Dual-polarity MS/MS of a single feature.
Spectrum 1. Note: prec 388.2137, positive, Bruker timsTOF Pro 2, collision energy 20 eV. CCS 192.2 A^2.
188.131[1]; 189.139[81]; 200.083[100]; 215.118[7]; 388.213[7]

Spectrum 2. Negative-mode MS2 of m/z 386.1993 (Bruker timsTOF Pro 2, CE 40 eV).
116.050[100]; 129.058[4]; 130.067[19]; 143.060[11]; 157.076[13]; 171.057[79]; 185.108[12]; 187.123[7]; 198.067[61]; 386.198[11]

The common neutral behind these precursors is 387.2064 from 388.2137 as [M+H]+; 387.2066 from 386.1993 as [M-H]-.
Formula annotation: C23H25N5O. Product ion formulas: from the [M-H]- precursor, 198.067 C11H8N3O-; 171.057 C10H7N2O-; 157.076 C10H9N2-; 130.067 C9H8N-; 116.050 C8H6N-. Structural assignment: Cc1c(NC(=O)N2CCCN3c4ccccc4CC3C2)cnn1-c1ccccc1.
